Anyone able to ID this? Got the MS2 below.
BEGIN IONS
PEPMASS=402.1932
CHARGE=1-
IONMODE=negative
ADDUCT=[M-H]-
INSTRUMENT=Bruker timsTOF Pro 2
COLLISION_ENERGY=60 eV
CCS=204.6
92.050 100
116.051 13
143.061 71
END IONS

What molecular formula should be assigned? C23H25N5O2. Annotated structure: NC(=O)C1CCCN(Cc2ccccc2NC(=O)c2ccn(-c3ccccc3)n2)C1.
